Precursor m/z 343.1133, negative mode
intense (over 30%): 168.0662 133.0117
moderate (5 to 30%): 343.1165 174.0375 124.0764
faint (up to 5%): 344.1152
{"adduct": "[M-H]-", "neutral_mass": "344.1195", "candidate_formulas": "C15H27ClF2S2 (-1.5 ppm), C18H20N2O3S (+3.2 ppm), C12H22F2N2O5S (-3.4 ppm), C17H19F3O4 (-8.6 ppm); 79 CHNOPSFCl formulas within 10 ppm", "formula": "C18H20N2O3S", "fragments": "174.0375 C10H8NS-; 168.0662 C8H10NO3-; 124.0764 C7H10NO-", "smiles": "Cc1nc(-c2ccccc2)c(C(=O)NC2CCC(C(=O)O)CC2)s1", "instrument": "Bruker timsTOF Pro 2", "collision_energy": "20/40/60 eV combined", "ccs": "186.4"}
